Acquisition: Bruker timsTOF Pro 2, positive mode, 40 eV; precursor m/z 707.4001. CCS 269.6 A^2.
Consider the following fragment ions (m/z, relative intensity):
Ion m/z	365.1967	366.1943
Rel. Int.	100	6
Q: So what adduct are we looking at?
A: [2M+Na]+
Q: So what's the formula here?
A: C19H26N4O2
Q: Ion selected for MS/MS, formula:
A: C38H52N8NaO4+
